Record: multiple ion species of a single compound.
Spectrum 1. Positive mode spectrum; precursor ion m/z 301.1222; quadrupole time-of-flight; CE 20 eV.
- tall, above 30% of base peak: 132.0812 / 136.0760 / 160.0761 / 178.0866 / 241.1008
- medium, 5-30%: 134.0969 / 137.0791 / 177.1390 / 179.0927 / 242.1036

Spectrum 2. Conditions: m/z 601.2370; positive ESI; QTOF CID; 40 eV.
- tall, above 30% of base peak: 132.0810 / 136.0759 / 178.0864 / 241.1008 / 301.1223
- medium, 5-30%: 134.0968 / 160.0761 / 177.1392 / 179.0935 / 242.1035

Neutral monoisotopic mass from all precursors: 300.1149 from 301.1222 as [M+H]+, 300.1149 from 601.2370 as [2M+H]+.
Formula: C13H20N2O4S
Fragments: from the [M+H]+ precursor, 241.1008 C11H17N2O2S+; 178.0866 C10H12NO2+; 160.0761 C10H10NO+; 136.0760 C8H10NO+; 132.0812 C9H10N+
Smiles: CCN(C)S(=O)(=O)Nc1ccc(C(C)CC(=O)O)cc1
